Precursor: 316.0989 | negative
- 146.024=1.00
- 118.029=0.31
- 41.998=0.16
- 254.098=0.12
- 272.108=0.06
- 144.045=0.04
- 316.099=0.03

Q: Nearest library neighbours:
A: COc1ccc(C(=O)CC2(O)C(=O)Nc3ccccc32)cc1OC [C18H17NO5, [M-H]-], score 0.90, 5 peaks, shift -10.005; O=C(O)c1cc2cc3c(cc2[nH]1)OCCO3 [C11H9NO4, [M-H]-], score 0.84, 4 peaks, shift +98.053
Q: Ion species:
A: [M-H]-
Q: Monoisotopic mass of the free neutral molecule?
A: 317.1052
Q: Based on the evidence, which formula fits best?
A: C20H15NO3
Q: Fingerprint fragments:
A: 41.998 = cyanate
Q: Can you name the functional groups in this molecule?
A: lactam, ketone, alcohol, benzene ring
Q: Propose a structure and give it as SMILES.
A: C(C(=O)c1ccc2ccccc2c1)C1(O)C(=O)Nc2ccccc21
Q: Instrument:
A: Orbitrap ID-X
Q: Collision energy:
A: stepped or merged NCE 15/20/60
